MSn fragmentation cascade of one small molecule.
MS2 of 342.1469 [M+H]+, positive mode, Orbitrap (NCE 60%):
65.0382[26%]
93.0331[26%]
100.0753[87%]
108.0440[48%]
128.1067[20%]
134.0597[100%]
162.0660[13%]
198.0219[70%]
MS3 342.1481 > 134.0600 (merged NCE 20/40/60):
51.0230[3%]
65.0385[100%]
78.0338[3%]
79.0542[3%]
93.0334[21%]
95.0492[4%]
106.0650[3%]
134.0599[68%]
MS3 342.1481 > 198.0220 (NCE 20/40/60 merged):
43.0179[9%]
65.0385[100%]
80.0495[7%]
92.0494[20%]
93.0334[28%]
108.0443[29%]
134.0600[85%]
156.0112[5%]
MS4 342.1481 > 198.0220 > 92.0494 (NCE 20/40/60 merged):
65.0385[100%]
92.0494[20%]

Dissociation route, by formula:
C15H24N3O4S+ -(C7H16N2O3S)-> C8H8NO+
C15H24N3O4S+ -(C7H16N2O)-> C8H8NO3S+ -(C2H2O3S)-> C6H6N+
1. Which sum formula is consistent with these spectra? C15H23N3O4S
2. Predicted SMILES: CC(=O)Nc1ccc(S(=O)(=O)NCCCN2CCOCC2)cc1
